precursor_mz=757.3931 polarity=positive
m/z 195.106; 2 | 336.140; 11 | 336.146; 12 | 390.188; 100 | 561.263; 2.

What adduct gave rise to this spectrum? [2M+Na]+. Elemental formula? C20H25N5O2. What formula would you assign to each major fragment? 336.146 C18H18N5O2+. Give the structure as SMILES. CC1CN(Cc2cccnc2)CCN1C(=O)c1cnc(OCC2CC2)cn1. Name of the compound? 2-(cyclopropylmethoxy)-5-{2-methyl-4-[(pyridin-3-yl)methyl]piperazine-1-carbonyl}pyrazine. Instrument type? Bruker timsTOF Pro 2. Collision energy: 60 eV. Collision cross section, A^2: 288.6.
